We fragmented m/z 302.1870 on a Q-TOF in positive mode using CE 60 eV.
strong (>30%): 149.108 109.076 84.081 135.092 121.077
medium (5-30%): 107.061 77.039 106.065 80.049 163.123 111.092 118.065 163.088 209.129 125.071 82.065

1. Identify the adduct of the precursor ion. [M+H]+
2. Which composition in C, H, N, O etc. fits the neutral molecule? C17H23N3O2
3. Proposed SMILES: O=C1CC(C(=O)N2CCCC(Nc3ccccc3)C2)CCN1
